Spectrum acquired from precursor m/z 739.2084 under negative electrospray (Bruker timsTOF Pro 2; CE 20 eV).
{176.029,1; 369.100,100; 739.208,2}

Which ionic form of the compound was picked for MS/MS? [2M-H]-
Assigned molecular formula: C16H17F3N4OS
Q: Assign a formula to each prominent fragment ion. 369.100 C16H16F3N4OS-
What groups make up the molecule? urea, benzene ring, trifluoromethyl
Tentative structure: O=C(Nc1nc(-c2ccccc2)ns1)NC1CCCC(C(F)(F)F)C1
What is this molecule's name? 3-(3-phenyl-1,2,4-thiadiazol-5-yl)-1-[3-(trifluoromethyl)cyclohexyl]urea
